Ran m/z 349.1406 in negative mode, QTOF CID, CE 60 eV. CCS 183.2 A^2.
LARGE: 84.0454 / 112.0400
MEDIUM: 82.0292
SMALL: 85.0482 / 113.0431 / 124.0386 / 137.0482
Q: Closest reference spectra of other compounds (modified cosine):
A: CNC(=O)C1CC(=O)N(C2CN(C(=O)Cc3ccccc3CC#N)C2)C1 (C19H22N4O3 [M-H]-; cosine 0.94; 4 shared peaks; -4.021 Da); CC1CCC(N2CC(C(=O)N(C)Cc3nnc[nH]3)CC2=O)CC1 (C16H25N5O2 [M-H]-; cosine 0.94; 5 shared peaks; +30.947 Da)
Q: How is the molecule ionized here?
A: [M-H]-
Q: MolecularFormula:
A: C17H22N2O6
Q: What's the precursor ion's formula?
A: C17H21N2O6-
Q: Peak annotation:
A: 112.0400 C5H6NO2-, 84.0454 C4H6NO-, 82.0292 C4H4NO-
Q: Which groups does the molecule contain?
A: carboxylic acid; amide; lactam; methoxy; benzene ring
Q: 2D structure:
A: COc1cc(OC)cc(N2CC(C(=O)N(C)CCC(=O)O)CC2=O)c1
Q: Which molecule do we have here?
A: 3-{1-[1-(3,5-dimethoxyphenyl)-5-oxopyrrolidin-3-yl]-N-methylformamido}propanoic acid
